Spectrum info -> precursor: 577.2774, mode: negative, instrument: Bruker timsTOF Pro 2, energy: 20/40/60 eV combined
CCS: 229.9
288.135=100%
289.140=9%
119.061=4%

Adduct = [2M-H]-
Neutral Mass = 289.1426
Formula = C15H19N3O3
Smiles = O=C(NC1CC(C(=O)O)C2CC12)c1cc2n(n1)CCCC2
